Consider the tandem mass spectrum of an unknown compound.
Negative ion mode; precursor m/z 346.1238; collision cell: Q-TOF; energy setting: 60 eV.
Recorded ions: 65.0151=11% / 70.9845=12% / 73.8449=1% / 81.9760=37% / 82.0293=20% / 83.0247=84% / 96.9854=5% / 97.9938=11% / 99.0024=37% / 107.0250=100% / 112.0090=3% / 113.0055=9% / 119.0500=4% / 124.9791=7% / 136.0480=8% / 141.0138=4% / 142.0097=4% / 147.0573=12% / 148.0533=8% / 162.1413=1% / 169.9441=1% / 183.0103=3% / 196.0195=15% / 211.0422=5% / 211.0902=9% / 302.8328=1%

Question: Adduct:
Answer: [M-H]-
Question: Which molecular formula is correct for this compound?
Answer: C17H21N3O3S
Question: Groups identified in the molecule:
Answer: amide; methoxy; benzene ring; thiazole
Question: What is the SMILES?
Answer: COc1ccc(CCC(C)NC(=O)c2csc(NC(C)=O)n2)cc1
